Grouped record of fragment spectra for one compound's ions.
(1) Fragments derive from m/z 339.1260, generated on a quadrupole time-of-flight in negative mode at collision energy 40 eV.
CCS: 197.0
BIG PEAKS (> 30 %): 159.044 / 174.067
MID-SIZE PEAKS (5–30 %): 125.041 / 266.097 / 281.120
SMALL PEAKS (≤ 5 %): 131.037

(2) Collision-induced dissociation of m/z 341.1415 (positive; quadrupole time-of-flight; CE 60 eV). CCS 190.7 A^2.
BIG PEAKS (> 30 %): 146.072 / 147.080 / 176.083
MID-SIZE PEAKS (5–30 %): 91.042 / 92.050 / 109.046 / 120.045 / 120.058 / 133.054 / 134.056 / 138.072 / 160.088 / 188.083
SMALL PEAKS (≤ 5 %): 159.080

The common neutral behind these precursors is 340.1333 from 339.1260 as [M-H]-; 340.1342 from 341.1415 as [M+H]+.
1. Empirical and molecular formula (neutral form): C18H17FN4O2
2. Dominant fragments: from the [M-H]- precursor, 281.120 C16H14FN4-, 174.067 C9H8N3O-
3. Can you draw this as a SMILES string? c1(-c2ccc(OCC(=O)Nc3ccc(C)c(F)c3)cc2)ncnn1C
4. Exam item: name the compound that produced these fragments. N-(3-fluoro-4-methylphenyl)-2-[4-(1-methyl-1H-1,2,4-triazol-5-yl)phenoxy]acetamide
